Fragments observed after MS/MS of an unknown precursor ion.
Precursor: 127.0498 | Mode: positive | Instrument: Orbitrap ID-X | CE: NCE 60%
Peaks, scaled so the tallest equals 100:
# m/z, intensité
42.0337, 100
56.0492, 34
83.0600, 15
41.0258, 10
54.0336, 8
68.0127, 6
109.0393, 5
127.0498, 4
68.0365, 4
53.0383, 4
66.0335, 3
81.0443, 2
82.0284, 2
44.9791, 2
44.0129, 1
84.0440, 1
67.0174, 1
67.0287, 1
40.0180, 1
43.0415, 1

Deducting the [M+H]+ adduct from the precursor gives 127.0498 - 1.0073 = 126.0425 Da.
Within 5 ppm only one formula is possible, C5H6N2O2, with an error of -3.2 ppm and RDBE 4.
Observed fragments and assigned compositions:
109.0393 C5H5N2O+, loss of water (H2O)
83.0600 C4H7N2+, loss of carbon dioxide (CO2)
68.0365 C3H4N2+, loss of C2H3O2
66.0335 C4H4N+, loss of CH3NO2
Substructures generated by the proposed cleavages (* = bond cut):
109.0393 *C(=O)c1cn[nH]c1C
83.0600 *c1cn[nH]c1C
68.0365 *c1cn[nH]c1*
This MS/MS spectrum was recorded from Cc1[nH]ncc1C(=O)O, which has the formula C5H6N2O2.
